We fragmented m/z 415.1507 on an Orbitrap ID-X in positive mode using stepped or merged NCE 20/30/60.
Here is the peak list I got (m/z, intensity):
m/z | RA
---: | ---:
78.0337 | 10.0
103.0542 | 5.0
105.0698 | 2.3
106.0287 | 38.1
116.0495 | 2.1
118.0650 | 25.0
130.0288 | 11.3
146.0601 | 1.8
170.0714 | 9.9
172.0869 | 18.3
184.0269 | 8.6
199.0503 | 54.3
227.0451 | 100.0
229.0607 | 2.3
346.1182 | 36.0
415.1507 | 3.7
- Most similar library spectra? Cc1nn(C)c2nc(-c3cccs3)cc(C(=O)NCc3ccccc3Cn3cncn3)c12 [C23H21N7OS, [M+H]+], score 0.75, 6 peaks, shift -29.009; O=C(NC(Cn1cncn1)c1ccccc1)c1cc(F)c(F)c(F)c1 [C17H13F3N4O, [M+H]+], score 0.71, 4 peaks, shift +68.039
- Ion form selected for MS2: [M+H]+
- Which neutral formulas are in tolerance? C21H28ClFO3S (+0.6 ppm), C12H24FN6O7P (+1.5 ppm), C22H18N6O3 (-1.5 ppm), C22H21ClF2N4 (+2.8 ppm), C19H27FN2O3S2 (-3.1 ppm); 91 CHNOPSFCl formulas within 5 ppm
- Which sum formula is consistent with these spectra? C22H18N6O3
- formula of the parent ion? C22H19N6O3+
- What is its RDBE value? 17
- Annotated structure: Cc1noc2nc(-c3ccco3)cc(C(=O)NCc3ccccc3Cn3cncn3)c12
